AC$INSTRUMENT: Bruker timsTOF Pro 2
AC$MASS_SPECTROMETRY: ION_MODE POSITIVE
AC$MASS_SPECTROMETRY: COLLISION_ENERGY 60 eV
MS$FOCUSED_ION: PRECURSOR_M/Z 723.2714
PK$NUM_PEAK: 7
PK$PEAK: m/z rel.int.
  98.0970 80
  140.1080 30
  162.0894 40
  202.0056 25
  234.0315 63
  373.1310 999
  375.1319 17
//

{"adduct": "[2M+Na]+", "neutral_mass": "350.1413", "formula": "C16H22N4O3S", "smiles": "COCc1nc(C)c(-c2nc(C3(NC(C)=O)CCCCC3)no2)s1"}
